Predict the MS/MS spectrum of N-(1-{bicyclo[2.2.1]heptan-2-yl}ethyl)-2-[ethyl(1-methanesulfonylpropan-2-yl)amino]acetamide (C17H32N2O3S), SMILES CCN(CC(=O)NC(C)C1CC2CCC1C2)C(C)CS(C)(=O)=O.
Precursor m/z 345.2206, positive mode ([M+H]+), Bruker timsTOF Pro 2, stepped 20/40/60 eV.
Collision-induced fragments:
81.071 | 2 (C6H9+); 121.032 | 8 (C4H9O2S+); 178.090 | 100 (C7H16NO2S+); 251.213 | 6 (C15H27N2O+); 345.221 | 94 (C17H33N2O3S+)
CCS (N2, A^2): 186.1
